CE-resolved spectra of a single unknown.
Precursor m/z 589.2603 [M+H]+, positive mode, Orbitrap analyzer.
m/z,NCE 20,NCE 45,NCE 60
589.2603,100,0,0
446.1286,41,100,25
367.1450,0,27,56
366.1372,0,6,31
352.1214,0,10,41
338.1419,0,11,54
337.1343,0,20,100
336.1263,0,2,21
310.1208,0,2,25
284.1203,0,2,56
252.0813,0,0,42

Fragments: 284.1203 C16H15FN3O+
Formula: C28H37FN6O5S
Smiles: COc1ncc(-c2nc(N3CCOCC3)nc3c(CN4CCC(C(C)(C)O)CC4)cc(F)cc23)cc1NS(C)(=O)=O
Name: linperlisib
